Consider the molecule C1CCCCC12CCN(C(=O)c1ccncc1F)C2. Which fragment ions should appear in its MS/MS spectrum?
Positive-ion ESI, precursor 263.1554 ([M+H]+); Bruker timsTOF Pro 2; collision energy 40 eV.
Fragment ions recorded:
- large (over 30%): 263.156 [C15H20FN2O+]; 138.128 [C9H16N+]; 124.020 [C6H3FNO+]; 98.040 [C5H5FN+]; 81.070 [C6H9+]
- medium (5 to 30%): 243.149 [C15H19N2O+]; 147.056 [C8H7N2O+]; 141.046 [C6H6FN2O+]; 126.035 [C6H5FNO+]; 96.024 [C5H3FN+]; 95.086 [C7H11+]; 79.054 [C6H7+]; 67.054 [C5H7+]
- small (up to 5%): 215.155; 153.047 [C7H6FN2O+]; 135.055 [C7H7N2O+]
Collision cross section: 168.5
